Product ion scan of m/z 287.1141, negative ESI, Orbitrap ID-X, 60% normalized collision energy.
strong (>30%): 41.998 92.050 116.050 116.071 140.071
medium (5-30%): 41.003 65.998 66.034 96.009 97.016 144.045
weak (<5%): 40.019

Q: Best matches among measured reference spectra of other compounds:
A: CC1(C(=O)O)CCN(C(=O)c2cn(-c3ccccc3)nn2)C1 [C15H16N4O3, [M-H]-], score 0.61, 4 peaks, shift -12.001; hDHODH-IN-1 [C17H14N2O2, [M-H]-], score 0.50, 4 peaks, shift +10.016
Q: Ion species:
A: [M-H]-
Q: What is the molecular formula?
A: C14H16N4O3
Q: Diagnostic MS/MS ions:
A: 41.998 = cyanate
Q: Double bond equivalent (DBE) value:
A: 9
Q: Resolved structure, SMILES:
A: CC(C)C(NC(=O)c1cn(-c2ccccc2)nn1)C(=O)O
